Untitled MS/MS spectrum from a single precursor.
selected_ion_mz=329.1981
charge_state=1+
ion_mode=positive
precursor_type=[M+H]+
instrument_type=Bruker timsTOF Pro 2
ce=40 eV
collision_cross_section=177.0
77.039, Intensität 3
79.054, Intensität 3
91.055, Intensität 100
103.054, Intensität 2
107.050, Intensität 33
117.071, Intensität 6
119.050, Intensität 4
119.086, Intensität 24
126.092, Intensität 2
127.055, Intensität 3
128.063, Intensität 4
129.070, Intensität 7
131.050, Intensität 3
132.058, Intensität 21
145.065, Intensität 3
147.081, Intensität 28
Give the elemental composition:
C18H24N4O2
Molecular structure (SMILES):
C1(OC)CN(Cc2ccccc2OC2CC2)CC1c1cn(C)nn1
